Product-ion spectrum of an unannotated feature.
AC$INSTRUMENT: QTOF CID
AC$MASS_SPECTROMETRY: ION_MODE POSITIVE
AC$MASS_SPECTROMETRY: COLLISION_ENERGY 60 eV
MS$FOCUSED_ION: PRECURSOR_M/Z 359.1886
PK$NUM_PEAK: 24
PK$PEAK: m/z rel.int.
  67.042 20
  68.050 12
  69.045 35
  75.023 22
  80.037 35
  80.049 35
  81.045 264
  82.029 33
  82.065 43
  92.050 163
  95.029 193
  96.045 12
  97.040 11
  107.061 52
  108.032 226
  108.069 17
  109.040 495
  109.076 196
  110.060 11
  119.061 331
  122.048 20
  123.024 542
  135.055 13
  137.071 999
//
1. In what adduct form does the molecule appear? [M+H]+
2. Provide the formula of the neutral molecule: C19H23FN4O2
3. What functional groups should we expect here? amide, benzene ring, pyrazole, aryl fluoride
4. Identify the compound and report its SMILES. CCCc1[nH]ncc1C(=O)N1CCCN(C(=O)c2ccc(F)cc2)CC1
